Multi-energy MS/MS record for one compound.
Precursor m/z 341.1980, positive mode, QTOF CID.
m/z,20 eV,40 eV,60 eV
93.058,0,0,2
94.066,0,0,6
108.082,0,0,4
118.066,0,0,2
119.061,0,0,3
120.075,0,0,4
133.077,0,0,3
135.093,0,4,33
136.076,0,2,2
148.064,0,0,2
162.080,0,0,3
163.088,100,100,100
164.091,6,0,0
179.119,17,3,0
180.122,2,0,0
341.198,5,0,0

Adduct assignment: [M+H]+
Which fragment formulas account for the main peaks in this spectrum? 179.119 C10H15N2O+, 163.088 C9H11N2O+, 135.093 C8H11N2+
Candidate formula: C19H24N4O2
Library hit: 4-(2-hydroxyphenyl)-N-(2,4,6-trimethylpyridin-3-yl)piperazine-1-carboxamide
Assigned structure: Cc1cc(C)c(NC(=O)N2CCN(c3ccccc3O)CC2)c(C)n1
